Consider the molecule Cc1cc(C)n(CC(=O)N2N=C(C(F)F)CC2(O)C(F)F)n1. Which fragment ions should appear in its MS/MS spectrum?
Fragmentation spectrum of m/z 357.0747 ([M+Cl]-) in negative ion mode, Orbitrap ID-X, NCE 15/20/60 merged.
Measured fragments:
Ion m/z|intensity|Ion
41.998|6|CNO-
49.008|8|
77.003|8|
95.061|6|C5H7N2-
97.009|6|
116.008|7|
117.015|41|
135.056|6|C7H7N2O-
147.017|4|C5H2F3N2-
167.023|9|C5H3F4N2-
253.079|4|
281.085|16|C12H11F2N4O2-
321.098|100|C12H13F4N4O2-
